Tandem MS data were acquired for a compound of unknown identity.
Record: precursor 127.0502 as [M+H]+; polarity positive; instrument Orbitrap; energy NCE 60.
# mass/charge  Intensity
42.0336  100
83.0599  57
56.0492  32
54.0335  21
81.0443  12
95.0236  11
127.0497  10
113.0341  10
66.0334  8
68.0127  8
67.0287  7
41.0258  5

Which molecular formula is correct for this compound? C5H6N2O2. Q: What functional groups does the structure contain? carboxylic acid; imidazole. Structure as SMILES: Cn1cncc1C(=O)O. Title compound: 1-methyl-1H-imidazole-5-carboxylic acid.
